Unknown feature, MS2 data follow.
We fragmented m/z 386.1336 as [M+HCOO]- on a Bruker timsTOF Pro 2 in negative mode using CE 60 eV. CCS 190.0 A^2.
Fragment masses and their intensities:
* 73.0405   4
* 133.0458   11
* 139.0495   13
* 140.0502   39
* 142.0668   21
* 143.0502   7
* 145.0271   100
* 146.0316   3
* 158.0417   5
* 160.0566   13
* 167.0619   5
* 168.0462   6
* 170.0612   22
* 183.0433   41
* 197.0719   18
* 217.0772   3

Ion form [M+HCOO]-; neutral M computed as 386.1336 - 44.9982 = 341.1354.
57 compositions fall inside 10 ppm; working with C16H18F3N3O2 (+0.8 ppm; RDBE 8).
Observed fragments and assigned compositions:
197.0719 C12H9N2O-, loss of C5H10F3NO3
183.0433 C10H6F3-, loss of C7H13N3O4
170.0612 C11H8NO-, loss of C6H11F3N2O3
145.0271 C7H4F3-, loss of C10H15N3O4
140.0502 C10H6N-, loss of C7H13F3N2O4
Cleaved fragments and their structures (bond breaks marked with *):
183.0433 *C1CC1c1ccccc1C(F)(F)F
170.0612 *CC(=O)NC1CC1c1ccccc1*
145.0271 *c1ccccc1C(F)(F)F
Compound: C(F)(F)(F)c1ccccc1C1CC1NC(=O)CNC(=O)NC1CC1; Formula: C16H18F3N3O2
